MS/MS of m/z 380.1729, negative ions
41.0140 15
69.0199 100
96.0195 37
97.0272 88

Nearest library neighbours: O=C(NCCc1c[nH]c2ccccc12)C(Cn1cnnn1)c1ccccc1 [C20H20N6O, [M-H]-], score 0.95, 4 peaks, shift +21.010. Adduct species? [M-H]-. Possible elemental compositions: C20H23N5O3 (+0.2 ppm), C20H31NO2S2 (+1.5 ppm), C9H26ClF2N9O3 (-3.5 ppm), C19H28ClN3O3 (-4.6 ppm); 29 CHNOPSFCl formulas within 5 ppm. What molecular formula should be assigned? C20H23N5O3. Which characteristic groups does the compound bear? amide; methoxy; benzene ring. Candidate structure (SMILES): COc1ccc(CCNC(=O)C(Cc2ccccc2)n2cnnn2)cc1OC. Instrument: Orbitrap ID-X. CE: 60% (normalized).
